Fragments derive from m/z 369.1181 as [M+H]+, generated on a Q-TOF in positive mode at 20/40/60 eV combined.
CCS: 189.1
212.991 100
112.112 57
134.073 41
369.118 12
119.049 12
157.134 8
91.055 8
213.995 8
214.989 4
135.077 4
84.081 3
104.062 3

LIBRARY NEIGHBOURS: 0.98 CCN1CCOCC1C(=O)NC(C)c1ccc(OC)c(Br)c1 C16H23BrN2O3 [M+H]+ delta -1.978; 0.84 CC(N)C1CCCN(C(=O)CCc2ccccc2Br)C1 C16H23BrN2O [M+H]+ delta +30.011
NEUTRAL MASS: 368.1099
FORMULA: C17H25BrN2O2
PRECURSOR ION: C17H26BrN2O2+
FRAGMENTS: 212.991 C9H10BrO+, 134.073 C9H10O+, 112.112 C7H14N+
SMILES: C(C)(NC(=O)C1NCCCC1(C)C)c1ccc(OC)c(Br)c1
